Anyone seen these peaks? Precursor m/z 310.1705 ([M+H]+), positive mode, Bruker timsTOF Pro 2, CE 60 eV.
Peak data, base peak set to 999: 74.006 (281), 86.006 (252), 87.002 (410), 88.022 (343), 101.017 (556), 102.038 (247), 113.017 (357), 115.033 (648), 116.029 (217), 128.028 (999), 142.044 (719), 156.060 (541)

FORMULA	C14H23N5OS
SMILES	Cc1nsc(N2CCCN(C(=O)NCC3CCC3)CC2)n1
